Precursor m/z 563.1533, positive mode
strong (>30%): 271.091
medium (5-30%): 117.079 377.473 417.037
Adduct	[2M+Na]+
Formula	C15H14N2OS
Instrument	Bruker timsTOF Pro 2
Collision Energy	20/40/60 eV combined
Ccs	215.4
